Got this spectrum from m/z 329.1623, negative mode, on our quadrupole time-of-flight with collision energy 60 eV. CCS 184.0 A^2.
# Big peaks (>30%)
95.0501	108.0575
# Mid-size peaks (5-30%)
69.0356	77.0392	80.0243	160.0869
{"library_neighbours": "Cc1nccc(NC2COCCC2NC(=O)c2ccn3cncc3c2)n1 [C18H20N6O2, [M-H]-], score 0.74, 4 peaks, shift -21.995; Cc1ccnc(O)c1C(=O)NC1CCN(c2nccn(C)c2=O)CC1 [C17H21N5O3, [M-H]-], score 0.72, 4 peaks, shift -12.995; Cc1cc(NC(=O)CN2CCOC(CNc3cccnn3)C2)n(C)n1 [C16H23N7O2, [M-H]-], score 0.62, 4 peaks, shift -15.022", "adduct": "[M-H]-", "candidate_formulas": "C17H22N4O3 (+1.2 ppm), C15H24F2N4S (+1.8 ppm), C14H26ClF3N2O (+3.0 ppm); 41 CHNOPSFCl formulas within 10 ppm", "formula": "C17H22N4O3", "groups": "amide; furan; pyrimidine", "smiles": "CCc1ccoc1C(=O)NC1CCOCC1Nc1ccnc(C)n1"}
